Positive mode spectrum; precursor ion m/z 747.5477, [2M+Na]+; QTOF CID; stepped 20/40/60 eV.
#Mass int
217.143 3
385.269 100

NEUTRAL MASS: 362.2794
FORMULA: C19H34N6O
SMILES: CC(C)N1CCC(NC(=O)N2CCCN(Cc3nccn3C)CC2)CC1
